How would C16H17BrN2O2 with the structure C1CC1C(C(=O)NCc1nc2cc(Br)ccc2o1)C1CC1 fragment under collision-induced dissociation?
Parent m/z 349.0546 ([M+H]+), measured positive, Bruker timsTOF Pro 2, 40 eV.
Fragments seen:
ABUNDANT [> 30 %] at m/z 95.086, 209.955.
LESS ABUNDANT [5–30 %] at m/z 67.055, 93.070, 181.960.
LOW ABUNDANCE [≤ 5 %] at m/z 91.055, 103.042, 197.956.
CCS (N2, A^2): 176.6
